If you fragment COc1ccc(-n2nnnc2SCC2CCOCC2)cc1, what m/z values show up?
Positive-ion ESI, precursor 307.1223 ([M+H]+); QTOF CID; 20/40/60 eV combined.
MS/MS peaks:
abundant, over 30%	99.081 [C6H11O+] / 181.043
less abundant, 5 to 30%	69.070 [C5H9+] / 79.055 [C6H7+] / 81.070 [C6H9+] / 131.053 [C6H11OS+] / 133.041 / 138.025 / 148.063 / 166.020 / 279.116 / 307.123 [C14H19N4O2S+]
CCS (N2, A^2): 169.1
